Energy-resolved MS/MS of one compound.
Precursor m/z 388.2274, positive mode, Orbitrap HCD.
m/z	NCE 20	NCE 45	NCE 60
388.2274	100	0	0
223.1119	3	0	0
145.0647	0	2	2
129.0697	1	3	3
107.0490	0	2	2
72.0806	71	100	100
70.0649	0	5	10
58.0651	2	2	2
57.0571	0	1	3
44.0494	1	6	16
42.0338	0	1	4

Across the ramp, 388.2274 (C26H30NO2+) is the base peak at the low end and 72.0806 (C4H10N+) at the high end.
adduct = [M+H]+
fragments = 72.0806 C4H10N+, 44.0494 C2H6N+
formula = C26H29NO2
np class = Shikimates and Phenylpropanoids / Flavonoids / Chalcones
smiles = CCC(=C(c1ccc(O)cc1)c1ccc(OCCN(C)C)cc1)c1ccccc1
name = 4-Hydroxytamoxifen
reported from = Penicillium aurantiacobrunneum
